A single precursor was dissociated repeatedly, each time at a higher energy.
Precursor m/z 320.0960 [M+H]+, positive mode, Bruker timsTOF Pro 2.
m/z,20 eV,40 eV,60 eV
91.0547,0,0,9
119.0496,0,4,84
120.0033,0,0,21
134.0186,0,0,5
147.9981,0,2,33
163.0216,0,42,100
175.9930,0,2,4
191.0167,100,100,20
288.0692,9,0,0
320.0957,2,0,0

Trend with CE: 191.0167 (C10H7O2S+) dominant early, 163.0216 (C9H7OS+) dominant late.
Fragmentation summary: 191.0167 C10H7O2S+; 163.0216 C9H7OS+; 147.9981 C8H4OS+; 120.0033 C7H4S+
What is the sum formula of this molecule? C16H17NO4S
Give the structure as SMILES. COC(=O)CC1(NC(=O)c2cc3ccc(OC)cc3s2)CC1
Identity: methyl 2-[1-(6-methoxy-1-benzothiophene-2-amido)cyclopropyl]acetate
